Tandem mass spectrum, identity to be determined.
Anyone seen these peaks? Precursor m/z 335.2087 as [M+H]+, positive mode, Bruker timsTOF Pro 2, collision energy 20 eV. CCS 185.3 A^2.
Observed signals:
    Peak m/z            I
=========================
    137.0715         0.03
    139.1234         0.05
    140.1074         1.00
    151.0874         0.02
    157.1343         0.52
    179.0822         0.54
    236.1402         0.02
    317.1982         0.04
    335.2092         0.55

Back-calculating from [M+H]+, 335.2087 - 1.0073 yields a neutral mass of 334.2014 Da.
Q: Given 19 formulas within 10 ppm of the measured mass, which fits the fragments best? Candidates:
C10H26N10OS +0.7 ppm, 75%
C17H26N4O3 +2.8 ppm, 100%
C12H27ClN8O +5.4 ppm, 98%
C11H27N8O2P +5.9 ppm, 76%
C10H23FN10O2 +7.4 ppm, 74%
Rather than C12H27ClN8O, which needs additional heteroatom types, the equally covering C17H26N4O3 is selected (+2.8 ppm, RDBE 7).
Top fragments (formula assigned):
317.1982 C17H25N4O2+, loss of water (H2O)
179.0822 C9H11N2O2+, loss of C8H16N2O
157.1343 C8H17N2O+, loss of C9H10N2O2
140.1074 C8H14NO+, loss of C9H13N3O2
139.1234 C8H15N2+, loss of C9H12N2O3
Structural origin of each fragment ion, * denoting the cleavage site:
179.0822 *C(=O)CCc1c(C)nc(C)[nH]c1=O
157.1343 *NCC(C)N1CCCCC1=O
140.1074 *CC(C)N1CCCCC1=O
Spectrum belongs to 3-(2,4-dimethyl-6-oxo-1,6-dihydropyrimidin-5-yl)-N-[2-(2-oxopiperidin-1-yl)propyl]propanamide (C17H26N4O3); structure given as Cc1nc(C)c(CCC(=O)NCC(C)N2CCCCC2=O)c(=O)[nH]1.
